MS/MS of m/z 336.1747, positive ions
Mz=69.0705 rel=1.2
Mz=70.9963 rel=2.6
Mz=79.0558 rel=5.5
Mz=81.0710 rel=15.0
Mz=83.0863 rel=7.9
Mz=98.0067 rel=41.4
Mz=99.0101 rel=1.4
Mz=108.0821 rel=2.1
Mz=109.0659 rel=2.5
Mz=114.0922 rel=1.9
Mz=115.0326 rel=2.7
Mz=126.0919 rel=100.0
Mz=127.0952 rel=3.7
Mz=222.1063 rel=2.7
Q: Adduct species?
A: [M+H]+
Q: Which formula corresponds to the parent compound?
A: C17H25N3O2S
Q: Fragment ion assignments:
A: 126.0919 C7H12NO+, 98.0067 C4H4NS+, 83.0863 C6H11+, 81.0710 C6H9+, 79.0558 C6H7+
Q: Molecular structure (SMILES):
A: O=C(NCc1cscn1)C1CCC(NC(=O)C2CCCC2)CC1
Q: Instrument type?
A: Bruker timsTOF Pro 2
Q: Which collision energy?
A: 60 eV
Q: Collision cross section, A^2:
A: 180.6
